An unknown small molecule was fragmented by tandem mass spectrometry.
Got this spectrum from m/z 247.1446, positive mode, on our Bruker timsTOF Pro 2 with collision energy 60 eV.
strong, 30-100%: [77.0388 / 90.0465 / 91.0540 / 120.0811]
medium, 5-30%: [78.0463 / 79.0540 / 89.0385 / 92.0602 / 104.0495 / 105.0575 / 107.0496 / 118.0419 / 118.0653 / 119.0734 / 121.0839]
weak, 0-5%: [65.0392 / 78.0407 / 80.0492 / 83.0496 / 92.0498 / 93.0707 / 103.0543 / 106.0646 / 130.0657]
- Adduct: [M+H]+
- Exact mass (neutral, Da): 246.1368
- Which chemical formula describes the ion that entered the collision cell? C14H19N2O2+
- Is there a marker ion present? 91.0540 = benzyl/tropylium, 77.0388 = phenyl
- Suggest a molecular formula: C14H18N2O2
- Unsaturation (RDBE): 7
- Structure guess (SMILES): CNC(=O)c1ccc(CNC(=O)C2CC2C)cc1
